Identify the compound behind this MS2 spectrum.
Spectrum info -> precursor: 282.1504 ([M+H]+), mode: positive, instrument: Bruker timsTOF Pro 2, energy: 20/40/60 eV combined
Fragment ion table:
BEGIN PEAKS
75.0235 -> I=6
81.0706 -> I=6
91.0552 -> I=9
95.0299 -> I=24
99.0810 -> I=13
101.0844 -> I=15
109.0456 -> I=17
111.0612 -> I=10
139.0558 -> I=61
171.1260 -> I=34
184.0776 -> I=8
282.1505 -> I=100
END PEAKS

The [M+H]+ assignment implies a neutral mass of 282.1504 - 1.0073 = 281.1431 Da.
How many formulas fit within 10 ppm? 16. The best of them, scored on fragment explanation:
C15H20FNO3 +1.4 ppm, 100%
C18H19NO2 +5.5 ppm, 75%
C8H17F2N7O2 +6.9 ppm, 42%
In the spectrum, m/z 95.0299 is attributed to C6H4F+ from C15H20FNO3, which C18H19NO2 cannot reproduce.
Looks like C15H20FNO3 is the answer: fragments fit, +1.4 ppm, RDBE 6.
Proposed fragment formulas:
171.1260 C9H17NO2+, loss of C6H4FO
139.0558 C8H8FO+, loss of C7H13NO2
111.0612 C7H8F+, loss of C8H13NO3
109.0456 C7H6F+, loss of C8H15NO3; fluorobenzyl
101.0844 C5H11NO+, loss of C10H10FO2
99.0810 C6H11O+, loss of C9H10FNO2
95.0299 C6H4F+, loss of C9H17NO3
This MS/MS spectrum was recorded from CC(Oc1cccc(F)c1)C(=O)NC(C)C1CCOC1, which has the formula C15H20FNO3.
